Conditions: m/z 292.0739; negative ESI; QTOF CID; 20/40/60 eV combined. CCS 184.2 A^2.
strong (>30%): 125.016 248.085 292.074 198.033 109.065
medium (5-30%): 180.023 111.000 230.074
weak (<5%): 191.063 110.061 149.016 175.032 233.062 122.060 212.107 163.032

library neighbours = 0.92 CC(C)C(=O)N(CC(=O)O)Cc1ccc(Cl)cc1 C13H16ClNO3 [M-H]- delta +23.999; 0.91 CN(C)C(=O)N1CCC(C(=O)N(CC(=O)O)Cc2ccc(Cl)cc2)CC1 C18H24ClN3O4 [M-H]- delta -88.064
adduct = [M-H]-
formula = C15H16ClNO3
fragments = 248.085 C14H15ClNO-, 230.074 C14H13ClN-, 198.033 C9H9ClNO2-, 180.023 C9H7ClNO-, 125.016 C7H6Cl-, 111.000 C6H4Cl-, 110.061 C6H8NO-, 109.065 C7H9O-
smiles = O=C(O)CN(Cc1ccc(Cl)cc1)C(=O)C1CC=CC1
